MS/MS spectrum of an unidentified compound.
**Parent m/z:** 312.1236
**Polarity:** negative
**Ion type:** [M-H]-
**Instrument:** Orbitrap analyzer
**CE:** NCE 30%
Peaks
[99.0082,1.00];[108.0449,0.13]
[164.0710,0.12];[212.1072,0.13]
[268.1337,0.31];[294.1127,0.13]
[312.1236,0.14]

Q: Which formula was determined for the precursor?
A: C18H18NO4-
Q: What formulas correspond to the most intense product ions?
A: 294.1127 C18H16NO3-; 268.1337 C17H18NO2-; 212.1072 C14H14NO-; 164.0710 C9H10NO2-; 108.0449 C6H6NO-; 99.0082 C4H3O3-
Q: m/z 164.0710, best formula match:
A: C9H10NO2-
Q: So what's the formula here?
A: C18H19NO4
Q: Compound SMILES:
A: COc1cccc(NC(=O)C2C(C(=O)O)C3C=CC2C32CC2)c1
